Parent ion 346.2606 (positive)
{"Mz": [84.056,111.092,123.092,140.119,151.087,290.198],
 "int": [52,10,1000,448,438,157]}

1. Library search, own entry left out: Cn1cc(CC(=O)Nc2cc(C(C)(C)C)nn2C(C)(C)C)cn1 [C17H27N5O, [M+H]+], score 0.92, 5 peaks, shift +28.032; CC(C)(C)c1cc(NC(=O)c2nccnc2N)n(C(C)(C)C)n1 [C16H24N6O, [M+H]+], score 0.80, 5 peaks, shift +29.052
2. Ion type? [M+H]+
3. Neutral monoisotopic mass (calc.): 345.2529
4. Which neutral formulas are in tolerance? C19H31N5O (+1.3 ppm), C18H36ClN3O (-4.0 ppm), C14H31F4N5 (+5.1 ppm); 9 CHNOPSFCl formulas within 10 ppm
5. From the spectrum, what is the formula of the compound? C19H31N5O
6. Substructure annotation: amide; pyrazole
7. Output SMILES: Cc1nn(C)c(C)c1CC(=O)Nc1cc(C(C)(C)C)nn1C(C)(C)C
8. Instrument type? Bruker timsTOF Pro 2
9. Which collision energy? 40 eV
10. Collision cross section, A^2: 188.7
